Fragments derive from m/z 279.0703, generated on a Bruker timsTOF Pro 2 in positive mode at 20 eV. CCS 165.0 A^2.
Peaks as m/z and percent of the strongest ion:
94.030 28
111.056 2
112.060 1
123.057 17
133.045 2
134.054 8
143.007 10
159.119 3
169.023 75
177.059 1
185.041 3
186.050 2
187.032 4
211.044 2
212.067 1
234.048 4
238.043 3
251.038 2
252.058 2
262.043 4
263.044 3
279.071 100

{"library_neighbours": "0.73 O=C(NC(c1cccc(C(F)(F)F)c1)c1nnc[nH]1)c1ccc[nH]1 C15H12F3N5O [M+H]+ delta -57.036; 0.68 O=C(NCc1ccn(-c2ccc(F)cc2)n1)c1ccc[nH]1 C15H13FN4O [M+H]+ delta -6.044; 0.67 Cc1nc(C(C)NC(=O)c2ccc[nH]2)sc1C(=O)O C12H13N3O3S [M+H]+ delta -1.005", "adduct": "[M+H]+", "formula": "C14H12ClFN2O", "fragments": "169.023 C9H7ClF+, 143.007 C7H5ClF+, 94.030 C5H4NO+", "smiles": "N#CC1(C(=O)NC2CC2c2ccc(Cl)c(F)c2)CC1"}
